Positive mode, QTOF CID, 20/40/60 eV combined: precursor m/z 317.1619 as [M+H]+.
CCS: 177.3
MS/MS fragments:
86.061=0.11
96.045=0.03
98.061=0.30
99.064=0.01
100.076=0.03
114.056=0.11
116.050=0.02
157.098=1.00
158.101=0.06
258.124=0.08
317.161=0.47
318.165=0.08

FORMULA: C16H20N4O3
GROUPS: amide; tertiary amine; nitrile; benzene ring; morpholine
SMILES: CNC(=O)C1CN(CC(=O)NCc2cccc(C#N)c2)CCO1
